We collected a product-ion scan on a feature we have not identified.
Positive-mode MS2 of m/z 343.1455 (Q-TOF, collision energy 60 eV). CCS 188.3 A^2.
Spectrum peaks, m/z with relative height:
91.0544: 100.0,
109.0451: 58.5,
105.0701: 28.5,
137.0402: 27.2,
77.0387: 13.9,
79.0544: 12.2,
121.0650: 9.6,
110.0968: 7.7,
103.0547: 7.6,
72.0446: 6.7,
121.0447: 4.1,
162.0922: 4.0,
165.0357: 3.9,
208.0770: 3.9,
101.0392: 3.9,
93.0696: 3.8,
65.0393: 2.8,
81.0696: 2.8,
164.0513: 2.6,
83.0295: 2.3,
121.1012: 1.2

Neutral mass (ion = [M+H]+): 343.1455 - 1.0073 = 342.1382 Da.
65 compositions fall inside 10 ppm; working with C19H19FN2O3 (+0.7 ppm; RDBE 11).
Peak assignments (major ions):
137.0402 C8H6FO+, loss of C11H14N2O2
121.0650 C8H9O+, loss of C11H11FN2O2
109.0451 C7H6F+, loss of C12H14N2O3; fluorobenzyl
105.0701 C8H9+, loss of C11H11FN2O3
103.0547 C8H7+, loss of C11H13FN2O3
91.0544 C7H7+, loss of C12H13FN2O3; benzyl/tropylium
79.0544 C6H7+, loss of C13H13FN2O3
77.0387 C6H5+, loss of C13H15FN2O3; phenyl
72.0446 C3H6NO+, loss of C16H14FNO2
Fragment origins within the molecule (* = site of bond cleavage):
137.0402 *C1Cc2cc(F)ccc2O1
121.0650 *C(=O)Cc1ccccc1
109.0451 *Cc1cc(F)ccc1*
91.0544 *Cc1ccccc1
We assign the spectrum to N-{2-[(5-fluoro-2,3-dihydro-1-benzofuran-2-yl)formamido]ethyl}-2-phenylacetamide, formula C19H19FN2O3, SMILES c1cccc(CC(=O)NCCNC(=O)C2Cc3cc(F)ccc3O2)c1.
